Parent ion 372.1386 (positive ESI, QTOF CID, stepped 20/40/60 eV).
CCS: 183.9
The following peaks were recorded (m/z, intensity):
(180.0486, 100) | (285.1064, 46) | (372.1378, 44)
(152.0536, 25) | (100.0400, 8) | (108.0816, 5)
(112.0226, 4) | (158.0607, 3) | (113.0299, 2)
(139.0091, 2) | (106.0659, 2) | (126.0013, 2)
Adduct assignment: [M+H]+
Calculate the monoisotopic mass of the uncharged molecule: 371.1304
m/z 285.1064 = C16H17N2OS+
The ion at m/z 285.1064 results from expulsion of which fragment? C3H5NO2
Best-fit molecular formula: C19H21N3O3S
double_bond_equivalents: 11
Notes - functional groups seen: amide; carbamate; benzene ring; thiazole
In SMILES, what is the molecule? Cc1nc(CC2CC2)sc1C(=O)Nc1ccc(CN2CCOC2=O)cc1
